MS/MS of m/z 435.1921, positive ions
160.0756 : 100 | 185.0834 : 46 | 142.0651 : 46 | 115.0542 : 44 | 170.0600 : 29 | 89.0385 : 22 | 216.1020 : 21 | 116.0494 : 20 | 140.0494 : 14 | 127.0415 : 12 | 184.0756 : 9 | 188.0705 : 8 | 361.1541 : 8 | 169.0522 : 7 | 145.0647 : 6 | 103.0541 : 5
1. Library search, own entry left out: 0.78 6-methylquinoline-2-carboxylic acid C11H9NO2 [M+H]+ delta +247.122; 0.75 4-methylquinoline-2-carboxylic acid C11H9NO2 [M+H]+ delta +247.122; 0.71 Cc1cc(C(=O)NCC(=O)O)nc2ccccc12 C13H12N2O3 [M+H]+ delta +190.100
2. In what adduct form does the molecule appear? [M+H]+
3. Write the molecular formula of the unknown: C25H26N2O5
4. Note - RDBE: 14
5. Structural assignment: COC(=O)CC1c2cc(OC)c(OC)cc2CCN1C(=O)c1cc(C)c2ccccc2n1
6. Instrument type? Orbitrap ID-X, MSn scans merged into one pseudo-MS2
7. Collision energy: stepped or merged NCE 20/30/40/60
